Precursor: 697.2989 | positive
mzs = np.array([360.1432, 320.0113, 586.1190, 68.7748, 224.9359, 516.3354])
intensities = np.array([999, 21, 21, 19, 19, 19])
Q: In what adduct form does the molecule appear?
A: [2M+Na]+
Q: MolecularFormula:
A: C17H24ClN3O2
Q: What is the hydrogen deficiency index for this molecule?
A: 7
Q: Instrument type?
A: Bruker timsTOF Pro 2
Q: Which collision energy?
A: 40 eV
Q: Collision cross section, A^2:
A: 257.4
